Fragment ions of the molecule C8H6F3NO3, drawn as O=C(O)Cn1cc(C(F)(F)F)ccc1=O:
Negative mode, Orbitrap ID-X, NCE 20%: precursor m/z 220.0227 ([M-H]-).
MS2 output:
  Peak m/z     I(rel)
  110.0407         45
  128.0311          4
  156.0260         50
  176.0322        100
